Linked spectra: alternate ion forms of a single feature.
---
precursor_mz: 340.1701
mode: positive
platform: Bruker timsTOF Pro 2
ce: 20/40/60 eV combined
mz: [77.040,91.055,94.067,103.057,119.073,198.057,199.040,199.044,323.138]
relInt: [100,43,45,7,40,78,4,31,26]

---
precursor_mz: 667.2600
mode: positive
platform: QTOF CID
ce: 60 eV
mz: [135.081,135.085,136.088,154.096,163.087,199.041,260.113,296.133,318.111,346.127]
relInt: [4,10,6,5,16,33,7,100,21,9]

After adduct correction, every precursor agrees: 322.1363 from 340.1701 as [M+NH4]+; 322.1354 from 667.2600 as [2M+Na]+.
{"formula": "C16H22N2O3S", "fragments": "from the [2M+Na]+ precursor, 296.133 C15H22NO3S+; 199.041 C9H11O3S+; 135.081 C9H11O+", "smiles": "COCCc1ccc(S(=O)(=O)N(C)C(C)(C#N)C2CC2)cc1"}
